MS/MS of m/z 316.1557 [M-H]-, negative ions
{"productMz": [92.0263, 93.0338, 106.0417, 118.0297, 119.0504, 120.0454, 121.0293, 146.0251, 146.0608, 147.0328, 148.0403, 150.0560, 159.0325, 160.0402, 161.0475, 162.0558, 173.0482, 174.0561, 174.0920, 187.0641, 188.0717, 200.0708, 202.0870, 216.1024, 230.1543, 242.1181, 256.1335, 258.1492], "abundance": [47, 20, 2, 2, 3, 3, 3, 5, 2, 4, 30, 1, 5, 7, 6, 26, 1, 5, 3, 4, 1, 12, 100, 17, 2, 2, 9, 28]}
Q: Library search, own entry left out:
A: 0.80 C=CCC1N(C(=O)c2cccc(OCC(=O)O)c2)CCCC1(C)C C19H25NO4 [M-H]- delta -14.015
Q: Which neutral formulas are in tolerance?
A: C18H23NO4 (+0.8 ppm), C13H26F3NO2S (-2.1 ppm), C8H21F2N7O4 (+2.1 ppm), C19H24FNS (+5.1 ppm), C12H25F2NO6 (-6.4 ppm); 27 CHNOPSFCl formulas within 10 ppm
Q: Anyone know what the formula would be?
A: C18H23NO4
Q: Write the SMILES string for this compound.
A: c1(C(=O)N2CCCC(CC=CC)C2)cccc(OCC(=O)O)c1
Q: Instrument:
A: Bruker timsTOF Pro 2
Q: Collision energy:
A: 60 eV
Q: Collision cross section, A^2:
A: 176.6
